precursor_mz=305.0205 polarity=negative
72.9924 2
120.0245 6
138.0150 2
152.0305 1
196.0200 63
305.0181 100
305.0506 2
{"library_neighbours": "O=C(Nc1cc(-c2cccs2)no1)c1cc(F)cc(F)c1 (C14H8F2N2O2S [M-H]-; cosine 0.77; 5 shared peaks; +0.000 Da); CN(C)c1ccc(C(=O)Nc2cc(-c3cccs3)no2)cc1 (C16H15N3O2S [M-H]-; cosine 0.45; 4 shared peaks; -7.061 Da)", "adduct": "[M-H]-", "neutral_mass": "306.0275", "candidate_formulas": "C8H7F5N2O5 (+0.9 ppm), C14H8F2N2O2S (+1.1 ppm), C7H8F2N8S2 (-1.2 ppm), C10H11ClF4O4 (-1.4 ppm), C11H15ClN2O2S2 (+4.7 ppm); 42 CHNOPSFCl formulas within 5 ppm", "formula": "C14H8F2N2O2S", "precursor_ion": "C14H7F2N2O2S-", "smiles": "O=C(Nc1cc(-c2ccsc2)no1)c1ccc(F)c(F)c1", "instrument": "Orbitrap ID-X", "collision_energy": "NCE 20%"}
